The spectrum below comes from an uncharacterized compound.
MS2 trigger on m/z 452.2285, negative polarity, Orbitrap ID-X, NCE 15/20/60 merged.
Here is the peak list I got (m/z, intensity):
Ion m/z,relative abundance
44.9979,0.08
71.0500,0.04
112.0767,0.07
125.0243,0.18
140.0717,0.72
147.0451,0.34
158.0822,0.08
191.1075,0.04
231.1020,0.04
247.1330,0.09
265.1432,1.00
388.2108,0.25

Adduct [M+HCOO]- -> M = 452.2285 - 44.9982 = 407.2303 Da
Accurate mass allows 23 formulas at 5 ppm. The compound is C22H33NO6 (-1.2 ppm, 7 rings plus double bonds).
Proposed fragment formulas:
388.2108 C22H30NO5-, loss of CH4O3
265.1432 C15H21O4-, loss of C8H13NO4
247.1330 C15H19O3-, loss of C8H15NO5
158.0822 C7H12NO3-, loss of C16H22O5
147.0451 C9H7O2-, loss of C14H27NO6
140.0717 C7H10NO2-, loss of C16H24O6
125.0243 C6H5O3-, loss of C17H29NO5
112.0767 C6H10NO-, loss of C17H24O7
44.9979 CHO2-, loss of C22H33NO6
Spectrum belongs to Berkedrimane B (C22H33NO6); structure given as CC(=O)NC(C(=O)OC1CCC(C)(C)C2CC=C3C(=O)OCC3(O)C12C)C(C)C.
Predicted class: Organoheterocyclic compounds / Naphthofurans
Organisms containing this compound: Penicillium solitum
